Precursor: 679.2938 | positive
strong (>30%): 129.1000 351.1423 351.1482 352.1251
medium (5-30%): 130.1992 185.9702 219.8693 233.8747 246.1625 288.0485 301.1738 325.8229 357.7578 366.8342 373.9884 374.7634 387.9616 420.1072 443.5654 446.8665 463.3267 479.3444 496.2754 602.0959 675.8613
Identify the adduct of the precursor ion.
[2M+Na]+
Neutral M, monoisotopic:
328.1535
What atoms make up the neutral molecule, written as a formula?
C17H20N4O3
Major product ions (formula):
351.1423 C17H20N4NaO3+
SMILES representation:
Nc1c(C(=O)Nc2cccc(C3CCCCC3)c2)[nH]c(=O)[nH]c1=O
Which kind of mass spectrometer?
Bruker timsTOF Pro 2
Which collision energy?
stepped 20/40/60 eV
Collision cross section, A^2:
259.8
